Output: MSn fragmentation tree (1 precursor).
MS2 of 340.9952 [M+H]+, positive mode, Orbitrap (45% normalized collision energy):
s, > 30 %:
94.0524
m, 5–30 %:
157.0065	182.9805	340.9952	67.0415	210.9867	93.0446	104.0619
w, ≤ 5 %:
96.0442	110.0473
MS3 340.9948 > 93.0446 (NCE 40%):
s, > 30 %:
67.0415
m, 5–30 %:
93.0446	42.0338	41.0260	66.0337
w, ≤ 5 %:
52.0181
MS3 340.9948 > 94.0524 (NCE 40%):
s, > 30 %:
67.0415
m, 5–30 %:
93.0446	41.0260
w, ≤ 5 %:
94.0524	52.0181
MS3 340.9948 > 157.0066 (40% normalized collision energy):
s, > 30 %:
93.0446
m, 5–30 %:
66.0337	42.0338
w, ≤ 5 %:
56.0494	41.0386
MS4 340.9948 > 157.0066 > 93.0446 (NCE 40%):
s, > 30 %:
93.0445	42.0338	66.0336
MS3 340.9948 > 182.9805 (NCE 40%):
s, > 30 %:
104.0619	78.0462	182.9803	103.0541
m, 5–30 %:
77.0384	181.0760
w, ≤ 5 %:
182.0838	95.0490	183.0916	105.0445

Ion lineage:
C13H14BrN2O2S+ -(C8H9BrO2S)-> C5H5N2+
C13H14BrN2O2S+ -(C8H8BrO2S)-> C5H6N2+
C13H14BrN2O2S+ -(C8H9Br)-> C5H5N2O2S+ -(O2S)-> C5H5N2+
C13H14BrN2O2S+ -(C5H6N2O2S)-> C8H8Br+
Q: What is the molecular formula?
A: C13H13BrN2O2S
Q: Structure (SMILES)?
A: Cc1cc(Br)c(S(=O)(=O)Nc2ccncc2)cc1C
